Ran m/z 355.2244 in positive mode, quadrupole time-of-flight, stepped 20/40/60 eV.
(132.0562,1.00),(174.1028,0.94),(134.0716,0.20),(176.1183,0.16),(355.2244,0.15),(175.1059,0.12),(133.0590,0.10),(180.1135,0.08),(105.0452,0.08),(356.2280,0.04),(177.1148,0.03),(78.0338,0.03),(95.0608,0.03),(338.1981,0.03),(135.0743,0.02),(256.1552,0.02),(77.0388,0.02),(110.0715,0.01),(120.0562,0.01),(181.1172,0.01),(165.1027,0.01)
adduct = [M+H]+
candidate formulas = C19H26N6O (+0.9 ppm), C15H34N2O5S (-4.9 ppm), C14H32FN4O3P (-7.0 ppm); 36 CHNOPSFCl formulas within 10 ppm
formula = C19H26N6O
precursor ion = C19H27N6O+
fragments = 174.1028 C10H12N3+, 134.0716 C7H8N3+, 132.0562 C7H6N3+
smiles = CC(C)n1ncc2cc(CNC3CCCOC3c3cnn(C)c3)cnc21
